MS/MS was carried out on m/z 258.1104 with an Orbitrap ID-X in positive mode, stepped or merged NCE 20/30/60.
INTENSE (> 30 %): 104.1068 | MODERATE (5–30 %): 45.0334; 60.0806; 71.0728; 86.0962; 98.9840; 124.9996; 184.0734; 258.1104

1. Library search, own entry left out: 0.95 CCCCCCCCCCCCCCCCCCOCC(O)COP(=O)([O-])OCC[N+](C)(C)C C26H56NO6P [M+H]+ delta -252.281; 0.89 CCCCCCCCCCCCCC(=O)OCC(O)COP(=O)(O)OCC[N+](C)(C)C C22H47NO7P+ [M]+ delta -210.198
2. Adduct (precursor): [M]+
3. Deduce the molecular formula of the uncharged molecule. C8H21NO6P+
4. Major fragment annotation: 184.0734 C5H15NO4P+; 124.9996 C2H6O4P+; 104.1068 C5H14NO+; 86.0962 C5H12N+; 60.0806 C3H10N+
5. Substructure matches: alcohol; quaternary ammonium; phosphate
6. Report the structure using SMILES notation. C[N+](C)(C)CCOP(=O)(O)OCC(O)CO
7. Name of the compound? Choline Alfoscerate
8. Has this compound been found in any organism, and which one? Homo sapiens, Caenorhabditis elegans
